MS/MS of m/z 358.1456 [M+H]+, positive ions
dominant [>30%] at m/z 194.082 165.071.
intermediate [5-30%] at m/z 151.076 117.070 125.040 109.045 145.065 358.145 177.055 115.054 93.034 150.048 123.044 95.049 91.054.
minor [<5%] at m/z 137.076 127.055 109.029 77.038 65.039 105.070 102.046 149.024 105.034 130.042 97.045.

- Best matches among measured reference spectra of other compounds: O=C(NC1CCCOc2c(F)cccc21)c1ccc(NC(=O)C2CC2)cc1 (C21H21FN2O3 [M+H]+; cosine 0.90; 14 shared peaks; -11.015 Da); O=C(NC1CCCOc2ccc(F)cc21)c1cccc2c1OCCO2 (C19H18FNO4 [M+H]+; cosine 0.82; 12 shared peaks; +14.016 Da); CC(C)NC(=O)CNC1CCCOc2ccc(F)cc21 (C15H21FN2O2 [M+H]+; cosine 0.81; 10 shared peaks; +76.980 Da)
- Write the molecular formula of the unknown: C20H20FNO4
- Exercise: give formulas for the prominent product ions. 194.082 C10H12NO3+; 165.071 C10H10FO+; 151.076 C9H11O2+
- Output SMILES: O1CCCC(NC(=O)c2ccc3c(c2)OCCCO3)c2cccc(F)c21
- Identified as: N-(9-fluoro-2,3,4,5-tetrahydro-1-benzoxepin-5-yl)-3,4-dihydro-2H-1,5-benzodioxepine-7-carboxamide
- Which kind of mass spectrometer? Bruker timsTOF Pro 2
- Energy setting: 20/40/60 eV combined
- Collision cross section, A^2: 186.0
